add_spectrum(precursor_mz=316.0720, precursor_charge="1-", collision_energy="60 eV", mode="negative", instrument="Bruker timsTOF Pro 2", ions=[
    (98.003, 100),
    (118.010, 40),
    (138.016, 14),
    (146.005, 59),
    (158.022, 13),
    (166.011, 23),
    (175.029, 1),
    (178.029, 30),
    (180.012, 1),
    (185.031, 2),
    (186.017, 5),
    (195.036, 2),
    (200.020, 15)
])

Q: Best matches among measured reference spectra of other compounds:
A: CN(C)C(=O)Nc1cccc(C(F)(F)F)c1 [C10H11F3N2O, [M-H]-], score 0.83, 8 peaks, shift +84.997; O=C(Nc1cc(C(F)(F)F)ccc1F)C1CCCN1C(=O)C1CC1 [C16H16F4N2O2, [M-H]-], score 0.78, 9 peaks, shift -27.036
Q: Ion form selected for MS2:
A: [M-H]-
Q: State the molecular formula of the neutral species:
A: C13H11F4N3O2
Q: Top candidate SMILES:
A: C(=O)(Nc1cc(C(F)(F)F)ccc1F)C(=O)N(C)CCC#N
Q: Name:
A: N-(2-cyanoethyl)-N'-[2-fluoro-5-(trifluoromethyl)phenyl]-N-methylethanediamide
